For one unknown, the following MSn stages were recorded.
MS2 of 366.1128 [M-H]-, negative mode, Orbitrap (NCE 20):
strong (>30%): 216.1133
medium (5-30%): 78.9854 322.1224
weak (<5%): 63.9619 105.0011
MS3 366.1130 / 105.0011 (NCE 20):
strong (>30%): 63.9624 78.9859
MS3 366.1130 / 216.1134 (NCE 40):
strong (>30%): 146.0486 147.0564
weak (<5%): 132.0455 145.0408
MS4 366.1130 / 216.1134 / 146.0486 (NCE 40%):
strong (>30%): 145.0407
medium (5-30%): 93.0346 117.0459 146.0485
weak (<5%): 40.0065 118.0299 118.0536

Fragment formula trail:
C16H20N3O5S-, minus C13H15N3O3 gives C3H5O2S-
C16H20N3O5S-, minus C4H6O4S gives C12H14N3O-, minus C4H8N gives C8H6N2O-
Formula	C16H21N3O5S
Smiles	N1(c2nc3cc(C)ccc3o2)CCN(CCS(=O)(=O)CC(=O)O)CC1
